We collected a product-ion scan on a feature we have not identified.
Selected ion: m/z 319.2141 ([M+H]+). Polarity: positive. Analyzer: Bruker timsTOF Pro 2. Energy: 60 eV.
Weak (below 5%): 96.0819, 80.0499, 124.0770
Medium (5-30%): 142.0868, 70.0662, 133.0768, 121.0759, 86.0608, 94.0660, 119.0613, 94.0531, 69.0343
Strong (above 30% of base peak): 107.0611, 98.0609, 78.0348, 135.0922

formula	C17H26N4O2
smiles	O=C1CCCN1CC(O)CN1CCCN(c2ccccn2)CC1
